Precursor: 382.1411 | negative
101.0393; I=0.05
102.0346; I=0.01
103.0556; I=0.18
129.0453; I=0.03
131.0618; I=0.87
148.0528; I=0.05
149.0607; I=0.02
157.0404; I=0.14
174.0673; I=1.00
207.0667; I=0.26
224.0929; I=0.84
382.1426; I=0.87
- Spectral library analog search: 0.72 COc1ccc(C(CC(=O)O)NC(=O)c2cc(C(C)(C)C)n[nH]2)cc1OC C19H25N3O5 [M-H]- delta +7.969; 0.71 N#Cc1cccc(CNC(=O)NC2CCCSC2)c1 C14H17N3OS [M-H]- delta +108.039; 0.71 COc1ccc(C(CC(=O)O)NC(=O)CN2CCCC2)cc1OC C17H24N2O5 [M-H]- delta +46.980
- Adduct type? [M-H]-
- Chemical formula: C20H21N3O5
- Structure, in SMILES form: COc1ccc(C(CC(=O)O)NC(=O)Cc2n[nH]c3ccccc23)cc1OC
- Which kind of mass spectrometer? Bruker timsTOF Pro 2
- Collision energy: 20/40/60 eV combined
- Collision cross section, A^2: 195.4
